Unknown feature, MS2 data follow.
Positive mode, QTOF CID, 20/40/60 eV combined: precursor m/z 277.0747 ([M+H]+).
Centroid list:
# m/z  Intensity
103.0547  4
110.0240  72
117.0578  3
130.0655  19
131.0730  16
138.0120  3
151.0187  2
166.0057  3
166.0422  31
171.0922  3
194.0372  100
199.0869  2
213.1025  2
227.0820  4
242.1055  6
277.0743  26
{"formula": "C14H13ClN2O2", "smiles": "Cc1cc(C(=O)N2CCCc3cccc(Cl)c32)no1", "name": "8-chloro-1-(5-methyl-1,2-oxazole-3-carbonyl)-1,2,3,4-tetrahydroquinoline"}
